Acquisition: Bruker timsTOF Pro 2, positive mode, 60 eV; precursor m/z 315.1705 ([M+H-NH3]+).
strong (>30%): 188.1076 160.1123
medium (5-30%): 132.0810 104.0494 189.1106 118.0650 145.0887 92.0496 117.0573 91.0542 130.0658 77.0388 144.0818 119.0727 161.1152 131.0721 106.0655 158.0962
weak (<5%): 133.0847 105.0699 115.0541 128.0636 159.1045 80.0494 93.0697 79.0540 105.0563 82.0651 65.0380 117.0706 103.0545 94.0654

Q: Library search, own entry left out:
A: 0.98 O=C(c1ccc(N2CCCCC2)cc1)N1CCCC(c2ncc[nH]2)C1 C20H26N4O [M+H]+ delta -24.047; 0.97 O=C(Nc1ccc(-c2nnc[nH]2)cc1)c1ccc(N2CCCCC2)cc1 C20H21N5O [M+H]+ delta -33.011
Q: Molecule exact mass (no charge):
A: 331.1896
Q: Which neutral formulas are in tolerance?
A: C18H25N3O3 (+0.5 ppm), C13H28F3N3OS (-2.3 ppm), C18H25F4N (-7.7 ppm); 23 CHNOPSFCl formulas within 10 ppm
Q: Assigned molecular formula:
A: C18H25N3O3
Q: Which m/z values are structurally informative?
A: 77.0388 = phenyl
Q: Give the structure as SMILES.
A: COC1CC(C(N)=O)N(C(=O)c2ccc(N3CCCCC3)cc2)C1
